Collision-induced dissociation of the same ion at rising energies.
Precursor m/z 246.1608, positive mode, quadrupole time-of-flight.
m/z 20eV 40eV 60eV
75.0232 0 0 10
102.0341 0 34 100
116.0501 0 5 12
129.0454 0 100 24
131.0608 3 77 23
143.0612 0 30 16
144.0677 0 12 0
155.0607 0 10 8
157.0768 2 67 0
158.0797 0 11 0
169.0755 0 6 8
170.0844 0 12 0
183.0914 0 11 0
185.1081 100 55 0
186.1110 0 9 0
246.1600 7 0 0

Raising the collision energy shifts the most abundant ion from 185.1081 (C12H13N2+) to 102.0341 (C7H4N+).
1. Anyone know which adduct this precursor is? [M+H]+
2. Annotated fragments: 185.1081 C12H13N2+; 183.0914 C12H11N2+; 170.0844 C11H10N2+; 157.0768 C10H9N2+; 155.0607 C10H7N2+; 143.0612 C9H7N2+; 131.0608 C8H7N2+; 129.0454 C8H5N2+
3. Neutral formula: C14H19N3O
4. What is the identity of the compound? 4-{4-[(2-hydroxyethyl)amino]piperidin-1-yl}benzonitrile
5. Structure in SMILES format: N#Cc1ccc(N2CCC(NCCO)CC2)cc1
